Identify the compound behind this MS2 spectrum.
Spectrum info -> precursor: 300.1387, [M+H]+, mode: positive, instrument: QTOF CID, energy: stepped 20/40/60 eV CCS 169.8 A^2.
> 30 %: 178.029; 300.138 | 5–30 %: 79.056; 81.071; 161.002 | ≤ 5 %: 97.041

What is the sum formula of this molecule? C13H21N3O3S
SMILES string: Cc1onc(N)c1S(=O)(=O)NC(C1CCC1)C1CCC1
